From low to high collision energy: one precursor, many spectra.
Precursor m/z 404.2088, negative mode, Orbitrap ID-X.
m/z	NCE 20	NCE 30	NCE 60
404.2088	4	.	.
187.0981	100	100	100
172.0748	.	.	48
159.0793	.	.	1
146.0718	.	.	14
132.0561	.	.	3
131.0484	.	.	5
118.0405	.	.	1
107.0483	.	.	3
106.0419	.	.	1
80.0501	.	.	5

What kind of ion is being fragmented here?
[M-H]-
Peak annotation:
187.0981 C10H11N4-; 172.0748 C9H8N4-; 146.0718 C8H8N3-
Predicted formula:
C23H27N5O2
Which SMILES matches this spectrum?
C1CCN(C(=O)Nc2ccc(-n3nc(C)cc3C)nc2)C1Cc1cccc(OC)c1
